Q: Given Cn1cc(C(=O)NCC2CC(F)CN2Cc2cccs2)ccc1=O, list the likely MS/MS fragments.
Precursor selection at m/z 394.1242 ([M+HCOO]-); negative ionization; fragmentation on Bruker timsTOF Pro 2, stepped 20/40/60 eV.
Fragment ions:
S >30%	328.113 [C17H18N3O2S-] / 348.119 [C17H19FN3O2S-]
M 5-30%	151.051 [C7H7N2O2-]
W <5%	108.046 [C6H6NO-] / 164.055
